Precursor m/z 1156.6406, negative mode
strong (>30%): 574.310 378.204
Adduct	[M+HCOO]-
Neutral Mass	1111.6417
Formula	C57H89N7O15
Precursor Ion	C58H90N7O17-
Smiles	CCC(C)C1NC(=O)C(NC(=O)C(CC(C)C)N(C)C(=O)C2CCCN2C(=O)C(C)O)C(C)OC(=O)C(Cc2ccc(OC)cc2)N(C)C(=O)C2CCCN2C(=O)C(CC(C)C)NC(=O)C(C)C(=O)C(C(C)C)OC(=O)CC1O
Name	Didemnin B
Main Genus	Trididemnum
Instrument	Orbitrap ID-X
Collision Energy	NCE 15
